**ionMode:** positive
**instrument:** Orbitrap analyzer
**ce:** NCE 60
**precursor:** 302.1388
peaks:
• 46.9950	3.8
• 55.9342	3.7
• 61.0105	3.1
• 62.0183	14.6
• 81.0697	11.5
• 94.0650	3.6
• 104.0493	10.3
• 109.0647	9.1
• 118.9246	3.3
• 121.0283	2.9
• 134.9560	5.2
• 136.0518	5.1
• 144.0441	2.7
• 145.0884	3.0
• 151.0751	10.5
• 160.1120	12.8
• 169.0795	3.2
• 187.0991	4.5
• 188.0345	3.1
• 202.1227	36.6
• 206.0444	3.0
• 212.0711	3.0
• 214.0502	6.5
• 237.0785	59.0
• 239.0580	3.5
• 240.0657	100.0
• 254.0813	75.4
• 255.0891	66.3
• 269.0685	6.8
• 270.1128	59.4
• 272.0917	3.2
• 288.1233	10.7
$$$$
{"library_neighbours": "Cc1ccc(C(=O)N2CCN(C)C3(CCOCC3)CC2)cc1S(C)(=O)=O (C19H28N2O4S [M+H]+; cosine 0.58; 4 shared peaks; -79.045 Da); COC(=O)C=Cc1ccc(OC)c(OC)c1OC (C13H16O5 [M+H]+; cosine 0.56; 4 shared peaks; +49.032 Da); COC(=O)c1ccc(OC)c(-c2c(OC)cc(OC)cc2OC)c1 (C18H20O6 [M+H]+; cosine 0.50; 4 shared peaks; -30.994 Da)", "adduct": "[M+H]+", "neutral_mass": "301.1314", "candidate_formulas": "C17H19NO4 (+0.4 ppm), C15H21F2NOS (+1.1 ppm), C11H25Cl2N3O2 (-2.9 ppm), C14H20FNO5 (-3.4 ppm); 16 CHNOPSFCl formulas within 5 ppm", "formula": "C17H19NO4", "fragments": "255.0891 C15H13NO3+; 254.0813 C15H12NO3+; 240.0657 C14H10NO3+", "smiles": "COC(=O)c1c(O)cc(C(C)(C)C)n(-c2ccccc2)c1=O"}
